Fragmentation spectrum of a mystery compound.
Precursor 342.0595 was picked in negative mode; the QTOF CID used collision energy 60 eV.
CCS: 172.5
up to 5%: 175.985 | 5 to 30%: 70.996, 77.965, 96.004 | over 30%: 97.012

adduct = [M-H]-
formula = C13H17N3O4S2
smiles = Cc1ccsc1S(=O)(=O)NC(C(=O)O)c1c(C)nn(C)c1C
